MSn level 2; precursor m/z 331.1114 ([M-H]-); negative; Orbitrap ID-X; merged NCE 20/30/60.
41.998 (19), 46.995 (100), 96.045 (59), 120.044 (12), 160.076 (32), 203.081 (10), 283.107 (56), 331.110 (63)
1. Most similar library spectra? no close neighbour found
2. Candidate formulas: C17H20N2O3S (-2.4 ppm), C9H22ClFN6O2S (-3.2 ppm), C17H17FN2O4 (+4.3 ppm), C10H20N8OS2 (-4.4 ppm); 39 CHNOPSFCl formulas within 5 ppm
3. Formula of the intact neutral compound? C17H20N2O3S
4. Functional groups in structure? amide; thioether; benzene ring; furan
5. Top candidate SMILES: CSCCC(NC(=O)c1ccccc1)C(=O)NCc1ccco1
6. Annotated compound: N-[1-{[(2-furylmethyl)amino]carbonyl}-3-(methylsulfanyl)propyl]benzamide
